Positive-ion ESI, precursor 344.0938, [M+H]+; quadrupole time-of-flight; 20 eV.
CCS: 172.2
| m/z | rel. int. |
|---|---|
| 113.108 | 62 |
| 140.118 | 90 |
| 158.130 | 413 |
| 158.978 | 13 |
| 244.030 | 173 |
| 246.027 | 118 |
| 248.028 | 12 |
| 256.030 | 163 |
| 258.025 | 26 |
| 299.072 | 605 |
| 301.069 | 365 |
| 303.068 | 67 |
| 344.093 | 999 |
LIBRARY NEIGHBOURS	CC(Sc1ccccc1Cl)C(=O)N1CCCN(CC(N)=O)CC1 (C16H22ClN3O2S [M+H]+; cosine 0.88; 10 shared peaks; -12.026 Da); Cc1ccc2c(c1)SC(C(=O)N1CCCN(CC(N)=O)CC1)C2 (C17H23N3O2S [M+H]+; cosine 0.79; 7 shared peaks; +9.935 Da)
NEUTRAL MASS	343.0854
CANDIDATE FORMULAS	C13H24Cl2NO3P (-1.6 ppm), C15H19Cl2N3O2 (+3.2 ppm), C16H13F4NO3 (+9.8 ppm); 85 CHNOPSFCl formulas within 10 ppm
FORMULA	C15H19Cl2N3O2
PRECURSOR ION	C15H20Cl2N3O2+
NEUTRAL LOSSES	CH3NO (formamide (or NH3 + CO)) to 299.072
SMILES	NC(=O)CN1CCCN(C(=O)Cc2ccc(Cl)c(Cl)c2)CC1
NAME	2-{4-[2-(3,4-dichlorophenyl)acetyl]-1,4-diazepan-1-yl}acetamide
